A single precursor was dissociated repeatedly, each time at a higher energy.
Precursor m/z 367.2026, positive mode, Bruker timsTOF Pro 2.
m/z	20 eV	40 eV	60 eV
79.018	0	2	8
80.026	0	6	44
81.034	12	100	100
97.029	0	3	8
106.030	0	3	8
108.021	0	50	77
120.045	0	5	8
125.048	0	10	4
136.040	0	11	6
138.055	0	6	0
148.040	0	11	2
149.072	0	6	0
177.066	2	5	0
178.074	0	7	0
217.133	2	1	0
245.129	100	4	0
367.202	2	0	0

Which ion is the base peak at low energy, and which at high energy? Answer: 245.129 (C14H17N2O2+) and 81.034 (C5H5O+), respectively.
1. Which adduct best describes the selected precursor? [M+H]+
2. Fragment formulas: 245.129 C14H17N2O2+; 148.040 C8H6NO2+; 108.021 C6H4O2+; 81.034 C5H5O+; 80.026 C5H4O+
3. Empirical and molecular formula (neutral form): C22H26N2O3
4. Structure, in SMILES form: Cc1ccc(OCc2ccc(C(=O)N(CCC#N)CC3CCC3)o2)c(C)c1
